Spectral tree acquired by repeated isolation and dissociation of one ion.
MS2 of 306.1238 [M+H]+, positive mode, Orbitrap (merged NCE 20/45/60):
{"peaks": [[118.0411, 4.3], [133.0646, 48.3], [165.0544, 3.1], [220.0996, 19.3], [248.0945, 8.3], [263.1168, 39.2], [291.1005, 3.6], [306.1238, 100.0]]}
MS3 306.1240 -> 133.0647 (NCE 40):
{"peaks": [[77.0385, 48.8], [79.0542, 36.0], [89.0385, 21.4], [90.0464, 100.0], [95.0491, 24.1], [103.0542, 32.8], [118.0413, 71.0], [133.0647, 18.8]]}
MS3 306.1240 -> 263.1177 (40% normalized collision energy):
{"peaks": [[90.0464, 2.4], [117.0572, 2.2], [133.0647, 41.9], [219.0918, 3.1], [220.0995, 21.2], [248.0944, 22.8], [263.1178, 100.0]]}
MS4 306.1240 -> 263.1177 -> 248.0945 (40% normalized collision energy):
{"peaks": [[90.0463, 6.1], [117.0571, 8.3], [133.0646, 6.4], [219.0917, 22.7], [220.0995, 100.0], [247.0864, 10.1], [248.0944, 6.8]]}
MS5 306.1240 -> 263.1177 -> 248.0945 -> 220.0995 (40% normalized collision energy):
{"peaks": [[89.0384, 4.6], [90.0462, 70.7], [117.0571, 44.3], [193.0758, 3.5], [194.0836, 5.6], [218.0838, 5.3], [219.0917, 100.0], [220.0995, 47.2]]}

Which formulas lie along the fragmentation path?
C18H16N3O2+ -(CHNO)-> C17H15N2O+ -(CH3)-> C16H12N2O+ -(CO)-> C15H12N2+
Formula: C18H15N3O2
Smiles: COc1ccc(-c2ccnc(-c3ccc(C(N)=O)cc3)n2)cc1
